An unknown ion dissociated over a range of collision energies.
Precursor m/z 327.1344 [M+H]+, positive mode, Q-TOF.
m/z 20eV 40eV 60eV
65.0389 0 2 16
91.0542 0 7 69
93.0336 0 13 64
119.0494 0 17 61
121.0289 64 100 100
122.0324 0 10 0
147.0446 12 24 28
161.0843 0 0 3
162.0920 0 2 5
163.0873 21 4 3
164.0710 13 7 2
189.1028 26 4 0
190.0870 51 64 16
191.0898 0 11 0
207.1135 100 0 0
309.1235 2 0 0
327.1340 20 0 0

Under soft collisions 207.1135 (C11H15N2O2+) leads; under hard collisions 121.0289 (C7H5O2+) leads.
Top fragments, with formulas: 207.1135 C11H15N2O2+, 190.0870 C11H12NO2+, 189.1028 C11H13N2O+, 164.0710 C9H10NO2+, 163.0873 C9H11N2O+, 147.0446 C9H7O2+, 121.0289 C7H5O2+, 119.0494 C8H7O+
Top-ranked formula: C18H18N2O4
Which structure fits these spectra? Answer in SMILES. O=C(NCCNC(=O)c1ccc2c(c1)COC2)c1ccc(O)cc1
Known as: N-{2-[(1,3-dihydro-2-benzofuran-5-yl)formamido]ethyl}-4-hydroxybenzamide
